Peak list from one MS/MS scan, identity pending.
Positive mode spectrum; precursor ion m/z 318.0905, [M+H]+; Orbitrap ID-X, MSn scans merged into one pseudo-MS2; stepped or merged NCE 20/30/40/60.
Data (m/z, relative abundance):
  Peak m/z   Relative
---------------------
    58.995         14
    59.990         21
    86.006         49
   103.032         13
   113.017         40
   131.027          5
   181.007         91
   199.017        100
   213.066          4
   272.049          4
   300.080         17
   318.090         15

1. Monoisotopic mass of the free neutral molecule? 317.0834
2. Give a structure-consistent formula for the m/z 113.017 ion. C4H5N2S+
3. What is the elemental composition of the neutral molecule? C15H15N3O3S
4. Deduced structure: CCOc1ccc(NC(=O)c2cnc3n(c2=O)CCS3)cc1
